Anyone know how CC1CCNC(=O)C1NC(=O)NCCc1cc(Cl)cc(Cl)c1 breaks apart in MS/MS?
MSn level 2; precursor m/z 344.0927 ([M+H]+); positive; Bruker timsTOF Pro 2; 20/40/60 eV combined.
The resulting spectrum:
129.103 | 1.000 (C6H13N2O+)
84.081 | 0.662 (C5H10N+)
111.091 | 0.074 (C6H11N2+)
112.076 | 0.026 (C6H10NO+)
Ion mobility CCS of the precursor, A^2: 246.8
